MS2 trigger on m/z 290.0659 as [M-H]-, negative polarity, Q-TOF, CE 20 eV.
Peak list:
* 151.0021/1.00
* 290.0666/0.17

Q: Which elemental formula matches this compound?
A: C15H14FNO2S
Q: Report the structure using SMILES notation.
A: c1cc(F)cc2cc(C(=O)NC3CC4CCC3O4)sc12
